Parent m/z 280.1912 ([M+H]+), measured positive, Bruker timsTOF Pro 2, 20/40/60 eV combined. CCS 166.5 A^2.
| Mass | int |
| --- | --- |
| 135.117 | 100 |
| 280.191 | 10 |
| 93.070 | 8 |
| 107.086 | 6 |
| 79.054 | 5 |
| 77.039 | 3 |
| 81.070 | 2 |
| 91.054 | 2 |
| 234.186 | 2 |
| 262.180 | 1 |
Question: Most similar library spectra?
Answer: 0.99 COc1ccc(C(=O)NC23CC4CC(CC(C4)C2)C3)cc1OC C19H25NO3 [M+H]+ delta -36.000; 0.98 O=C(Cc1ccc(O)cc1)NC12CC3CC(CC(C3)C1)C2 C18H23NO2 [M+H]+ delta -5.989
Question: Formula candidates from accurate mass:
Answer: C9H25N7OS (-0.7 ppm), C16H25NO3 (+1.7 ppm), C13H26FNO4 (-2.4 ppm); 8 CHNOPSFCl formulas within 10 ppm
Question: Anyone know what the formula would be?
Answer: C16H25NO3
Question: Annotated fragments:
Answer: 135.117 C10H15+; 107.086 C8H11+; 93.070 C7H9+; 79.054 C6H7+
Question: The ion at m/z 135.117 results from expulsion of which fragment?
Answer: C6H11NO3
Question: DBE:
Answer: 5
Question: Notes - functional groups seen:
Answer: carboxylic acid; amide
Question: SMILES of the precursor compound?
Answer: CC(C)C(NC(=O)C12CC3CC(CC(C3)C1)C2)C(=O)O
